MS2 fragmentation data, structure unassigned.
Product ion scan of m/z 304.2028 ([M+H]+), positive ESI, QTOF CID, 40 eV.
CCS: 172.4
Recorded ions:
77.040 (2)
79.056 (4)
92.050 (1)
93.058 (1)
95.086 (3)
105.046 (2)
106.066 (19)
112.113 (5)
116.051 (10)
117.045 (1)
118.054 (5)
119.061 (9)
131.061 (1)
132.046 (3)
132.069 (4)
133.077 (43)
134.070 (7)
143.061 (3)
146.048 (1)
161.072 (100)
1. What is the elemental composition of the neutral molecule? C17H25N3O2
2. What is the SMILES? COC1(CNCc2c[nH]nc2-c2ccc(C)o2)CCCCC1
